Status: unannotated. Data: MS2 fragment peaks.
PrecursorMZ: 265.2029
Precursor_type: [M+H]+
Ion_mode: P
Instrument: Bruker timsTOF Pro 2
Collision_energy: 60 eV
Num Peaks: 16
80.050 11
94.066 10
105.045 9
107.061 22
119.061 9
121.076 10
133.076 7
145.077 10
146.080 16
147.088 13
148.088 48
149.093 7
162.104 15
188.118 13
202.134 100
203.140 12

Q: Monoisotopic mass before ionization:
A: 264.1950
Q: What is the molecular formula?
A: C14H24N4O
Q: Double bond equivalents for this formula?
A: 5
Q: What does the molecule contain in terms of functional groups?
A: methoxy, tertiary amine, piperazine, pyrimidine
Q: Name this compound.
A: 2-(methoxymethyl)-4-methyl-6-(3,3,4-trimethylpiperazin-1-yl)pyrimidine
Q: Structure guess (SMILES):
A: COCc1nc(C)cc(N2CCN(C)C(C)(C)C2)n1
